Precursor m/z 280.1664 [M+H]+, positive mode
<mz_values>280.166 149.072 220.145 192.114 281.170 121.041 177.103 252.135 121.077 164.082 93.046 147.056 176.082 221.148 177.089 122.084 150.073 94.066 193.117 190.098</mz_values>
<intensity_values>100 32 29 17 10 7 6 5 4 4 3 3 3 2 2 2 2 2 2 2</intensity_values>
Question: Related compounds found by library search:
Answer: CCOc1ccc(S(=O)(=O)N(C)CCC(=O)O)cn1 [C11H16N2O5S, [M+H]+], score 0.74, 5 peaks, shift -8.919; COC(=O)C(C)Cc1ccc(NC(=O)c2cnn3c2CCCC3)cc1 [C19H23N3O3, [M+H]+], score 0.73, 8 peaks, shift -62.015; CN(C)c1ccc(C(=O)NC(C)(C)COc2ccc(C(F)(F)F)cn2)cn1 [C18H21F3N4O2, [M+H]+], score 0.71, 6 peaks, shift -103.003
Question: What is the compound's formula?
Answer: C14H21N3O3
Question: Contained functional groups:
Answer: ester; amide; methoxy; pyridine
Question: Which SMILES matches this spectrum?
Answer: CCN(CC)c1ccc(C(=O)NC(C)C(=O)OC)cn1
Question: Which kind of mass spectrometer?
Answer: Bruker timsTOF Pro 2
Question: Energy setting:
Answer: stepped 20/40/60 eV
Question: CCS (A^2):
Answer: 171.3
